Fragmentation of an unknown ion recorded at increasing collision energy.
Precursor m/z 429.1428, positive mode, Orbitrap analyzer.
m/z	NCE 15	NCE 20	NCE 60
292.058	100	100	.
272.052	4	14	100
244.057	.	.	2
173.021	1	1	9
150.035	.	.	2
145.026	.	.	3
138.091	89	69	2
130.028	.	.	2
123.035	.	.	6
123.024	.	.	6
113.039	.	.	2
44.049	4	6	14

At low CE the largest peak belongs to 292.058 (C15H9F3NO2+); by high CE, 272.052 (C15H8F2NO2+) is largest.
How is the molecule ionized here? [M+H]+
What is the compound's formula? C23H19F3N2O3
Inferred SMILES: O=C(NCCOc1ccccc1)c1ccccc1NC(=O)c1ccccc1C(F)(F)F
